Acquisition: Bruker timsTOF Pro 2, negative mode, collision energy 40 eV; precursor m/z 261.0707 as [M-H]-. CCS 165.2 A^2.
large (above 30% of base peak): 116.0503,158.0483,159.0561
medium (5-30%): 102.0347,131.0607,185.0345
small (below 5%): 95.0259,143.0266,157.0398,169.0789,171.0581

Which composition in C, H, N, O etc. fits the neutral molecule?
C13H14N2O2S
Any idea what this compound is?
3-(methylsulfanyl)-N-(4-phenyl-1,3-oxazol-2-yl)propanamide
SMILES:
CSCCC(=O)Nc1nc(-c2ccccc2)co1
